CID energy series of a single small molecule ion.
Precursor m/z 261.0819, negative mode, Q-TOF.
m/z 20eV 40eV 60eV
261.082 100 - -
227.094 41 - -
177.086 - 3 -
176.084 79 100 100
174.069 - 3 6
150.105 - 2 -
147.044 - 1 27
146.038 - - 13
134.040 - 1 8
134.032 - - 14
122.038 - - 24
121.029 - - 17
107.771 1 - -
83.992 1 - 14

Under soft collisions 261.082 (C12H13N4OS-) leads; under hard collisions 176.084 (C9H10N3O-) leads.
1. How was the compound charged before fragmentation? [M-H]-
2. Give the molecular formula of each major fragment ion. 176.084 C9H10N3O-; 147.044 C7H5N3O-; 121.029 C5H3N3O-; 83.992 C3H2NS-
3. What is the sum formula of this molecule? C12H14N4OS
4. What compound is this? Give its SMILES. O=C(Nc1cc(C2CCCC2)[nH]n1)c1cscn1
5. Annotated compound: N-(5-cyclopentyl-1H-pyrazol-3-yl)-1,3-thiazole-4-carboxamide
